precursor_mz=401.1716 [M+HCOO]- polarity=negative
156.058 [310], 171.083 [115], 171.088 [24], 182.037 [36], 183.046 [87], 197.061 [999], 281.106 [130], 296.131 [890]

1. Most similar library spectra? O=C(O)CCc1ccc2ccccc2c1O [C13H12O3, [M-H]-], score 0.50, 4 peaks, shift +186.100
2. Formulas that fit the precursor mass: C20H24N2O4 (-0.6 ppm), C12H29ClN6O2S (-7.7 ppm), C15H30FO6P (-8.4 ppm); 60 CHNOPSFCl formulas within 10 ppm
3. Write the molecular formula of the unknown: C20H24N2O4
4. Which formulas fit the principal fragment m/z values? 296.131 C18H18NO3-, 197.061 C13H9O2-, 183.046 C12H7O2-, 171.083 C12H11O-, 156.058 C11H8O-
5. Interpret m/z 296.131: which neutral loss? C3H7NO3
6. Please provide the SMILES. NC(=O)CC1(O)CCCN(C(=O)Cc2cccc3ccc(OC)cc23)C1
7. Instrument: Bruker timsTOF Pro 2
8. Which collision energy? 40 eV
9. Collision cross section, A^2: 192.4
